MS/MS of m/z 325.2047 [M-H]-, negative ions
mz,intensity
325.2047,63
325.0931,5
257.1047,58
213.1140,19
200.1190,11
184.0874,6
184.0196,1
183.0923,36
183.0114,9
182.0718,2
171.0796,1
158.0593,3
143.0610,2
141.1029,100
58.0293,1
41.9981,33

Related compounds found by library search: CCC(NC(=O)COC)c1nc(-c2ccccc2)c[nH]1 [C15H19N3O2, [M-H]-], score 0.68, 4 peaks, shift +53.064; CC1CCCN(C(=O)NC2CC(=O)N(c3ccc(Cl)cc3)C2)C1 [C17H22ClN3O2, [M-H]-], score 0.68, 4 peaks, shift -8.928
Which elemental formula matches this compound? C19H26N4O
Fragment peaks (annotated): 213.1140 C12H13N4-, 200.1190 C12H14N3-, 183.0923 C12H11N2-, 141.1029 C7H13N2O-, 41.9981 CNO-
List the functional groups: amide; secondary amine; benzene ring; pyrrolidine; imidazole
What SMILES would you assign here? CCC(NC(=O)CCC1CCNC1)c1ncc(-c2ccccc2)[nH]1
Instrument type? Orbitrap ID-X
Which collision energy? stepped or merged NCE 20/30/60
